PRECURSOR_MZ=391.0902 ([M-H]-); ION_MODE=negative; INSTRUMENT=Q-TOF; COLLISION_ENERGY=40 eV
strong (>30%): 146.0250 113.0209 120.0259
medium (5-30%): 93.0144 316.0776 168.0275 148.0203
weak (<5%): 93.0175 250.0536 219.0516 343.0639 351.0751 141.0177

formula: C22H14F2N2O3
smiles: O=C(NCc1cc(F)ccc1F)c1cccc(N2C(=O)c3ccccc3C2=O)c1
